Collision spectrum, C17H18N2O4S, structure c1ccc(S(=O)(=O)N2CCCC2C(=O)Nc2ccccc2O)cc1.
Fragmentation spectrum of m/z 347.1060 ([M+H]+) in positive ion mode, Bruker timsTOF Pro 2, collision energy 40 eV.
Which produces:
77.0387,1.000 "C6H5+"; 141.0012,0.828 "C6H5O2S+"; 142.9967,0.044; 210.0595,0.385 "C10H12NO2S+"; 212.0552,0.026
